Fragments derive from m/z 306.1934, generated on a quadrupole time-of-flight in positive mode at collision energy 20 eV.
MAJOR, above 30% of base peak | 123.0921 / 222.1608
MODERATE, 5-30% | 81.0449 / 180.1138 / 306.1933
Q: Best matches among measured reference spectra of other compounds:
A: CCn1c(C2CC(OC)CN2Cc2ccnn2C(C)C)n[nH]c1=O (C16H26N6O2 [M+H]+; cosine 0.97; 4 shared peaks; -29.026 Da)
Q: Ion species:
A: [M+H]+
Q: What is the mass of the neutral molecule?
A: 305.1852
Q: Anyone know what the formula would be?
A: C15H23N5O2
Q: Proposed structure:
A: Cc1noc(C2C(C)OCCN2Cc2ccnn2C(C)C)n1
Q: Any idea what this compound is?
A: (2R,3S)-2-methyl-3-(3-methyl-1,2,4-oxadiazol-5-yl)-4-{[1-(propan-2-yl)-1H-pyrazol-5-yl]methyl}morpholine
